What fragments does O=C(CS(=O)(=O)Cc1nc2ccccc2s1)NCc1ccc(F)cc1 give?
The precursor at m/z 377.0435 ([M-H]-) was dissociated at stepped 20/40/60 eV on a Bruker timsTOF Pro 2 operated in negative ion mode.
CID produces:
mz,intensity,formula
134.007,53,C7H4NS-
148.023,96,C8H6NS-
162.038,100,
226.000,29,C9H8NO2S2-
377.044,28,C17H14FN2O3S2-
